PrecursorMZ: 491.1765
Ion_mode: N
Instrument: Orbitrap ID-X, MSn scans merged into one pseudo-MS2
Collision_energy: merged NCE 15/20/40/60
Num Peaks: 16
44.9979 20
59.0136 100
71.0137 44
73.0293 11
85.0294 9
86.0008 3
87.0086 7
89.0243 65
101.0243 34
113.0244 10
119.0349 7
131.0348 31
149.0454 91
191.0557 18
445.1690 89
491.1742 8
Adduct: [M+HCOO]-
Formula: C20H30O11
Fragments: 445.1690 C20H29O11-, 149.0454 C5H9O5-, 89.0243 C3H5O3-, 71.0137 C3H3O2-, 59.0136 C2H3O2-
Diagnostic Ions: 113.0244 = hexuronic-acid or hexose ring fragment; 59.0136 = acetate or sugar cross-ring ion
Class: Organic oxygen compounds > Organooxygen compounds > Carbohydrates and carbohydrate conjugates
Smiles: OC1COC(OCC2OC(OCCc3ccc(OC)cc3)C(O)C(O)C2O)C(O)C1O
Name: 2-(4-methoxyphenyl)ethyl 6-O-a-L-arabinopyranosyl-b-D-glucopyranoside
Reported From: Rhodiola rosea, Rhodiola heterodonta
